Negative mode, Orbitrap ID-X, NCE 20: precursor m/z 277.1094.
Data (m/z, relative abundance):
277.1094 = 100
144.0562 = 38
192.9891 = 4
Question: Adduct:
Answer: [M-H]-
Question: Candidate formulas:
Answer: C8H15F5N4O (+0.3 ppm), C16H14N4O (-0.3 ppm), C12H19FO6 (+0.4 ppm), C16H22S2 (+1.4 ppm), C15H18O5 (+4.5 ppm); 11 CHNOPSFCl formulas within 5 ppm
Question: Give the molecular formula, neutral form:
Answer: C16H14N4O
Question: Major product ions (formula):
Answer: 144.0562 C8H6N3-
Question: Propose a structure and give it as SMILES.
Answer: c1cnccc1-c1cc(C(=O)NCc2ccccc2)[nH]n1
